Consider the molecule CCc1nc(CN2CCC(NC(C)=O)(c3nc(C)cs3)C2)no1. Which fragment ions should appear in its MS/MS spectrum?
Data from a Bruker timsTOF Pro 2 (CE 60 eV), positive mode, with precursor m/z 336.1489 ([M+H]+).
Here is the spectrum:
M/Z, abundance
73.0106, 166
80.0496, 631
95.0606, 159
100.0218, 653
107.0609, 269
112.0219, 380
122.0719, 161
123.0143, 328
124.0217, 151
137.0300, 912
138.0376, 1000
146.0840, 121
150.0377, 521
151.0372, 263
152.0534, 607
162.0378, 167
164.0409, 226
165.0486, 617
177.0487, 137
179.0644, 830
Collision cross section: 179.5
